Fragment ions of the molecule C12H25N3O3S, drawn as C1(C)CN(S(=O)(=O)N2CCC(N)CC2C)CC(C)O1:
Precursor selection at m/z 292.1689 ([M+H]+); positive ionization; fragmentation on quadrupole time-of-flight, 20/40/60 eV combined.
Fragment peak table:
96.082 : 0.026 = C6H10N+ / 98.097 : 0.123 = C6H12N+ / 112.077 : 0.073 = C6H10NO+ / 116.108 : 0.381 = C6H14NO+ / 123.023 : 0.021 / 160.043 : 0.024 = C6H10NO2S+ / 177.070 : 1.000 = C6H13N2O2S+ / 275.143 : 0.054 = C12H23N2O3S+ / 292.170 : 0.027 = C12H26N3O3S+
CCS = 169.7
